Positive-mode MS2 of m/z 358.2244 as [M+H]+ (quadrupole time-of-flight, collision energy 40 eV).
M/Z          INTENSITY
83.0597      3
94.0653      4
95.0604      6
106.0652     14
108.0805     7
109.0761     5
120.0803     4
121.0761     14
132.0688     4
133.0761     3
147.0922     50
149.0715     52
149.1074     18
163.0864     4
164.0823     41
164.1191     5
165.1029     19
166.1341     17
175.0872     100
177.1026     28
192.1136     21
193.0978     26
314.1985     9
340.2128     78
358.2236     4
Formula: C19H27N5O2
Smiles: CC1Cc2c(nn(C)c2C(=O)N2CCC(c3cncn3C)CC2)C(C)O1
